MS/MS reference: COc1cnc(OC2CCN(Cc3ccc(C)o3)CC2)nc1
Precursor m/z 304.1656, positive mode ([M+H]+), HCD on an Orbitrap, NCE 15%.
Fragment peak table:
82.065: 0.02 C5H8N+
84.081: 0.30 C5H10N+
95.049: 1.00 C6H7O+
127.050: 0.12 C5H7N2O2+
178.123: 0.29 C11H16NO+
210.124: 0.30 C10H16N3O2+
221.092: 0.15
304.166: 0.15 C16H22N3O3+
